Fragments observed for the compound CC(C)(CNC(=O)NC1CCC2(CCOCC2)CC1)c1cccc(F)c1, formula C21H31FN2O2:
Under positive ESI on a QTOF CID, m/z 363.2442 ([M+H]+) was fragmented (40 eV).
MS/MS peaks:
High [30-100%]: 109.046 [C7H6F+] 151.093 [C10H12F+]
Mid [5-30%]: 109.102 [C8H13+] 168.120 [C10H15FN+] 135.118 93.071 123.062 [C8H8F+] 363.246 [C21H32FN2O2+] 107.086 211.125 [C11H16FN2O+]
Low [0-5%]: 79.055 81.071 [C6H9+]
CCS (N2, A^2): 193.1
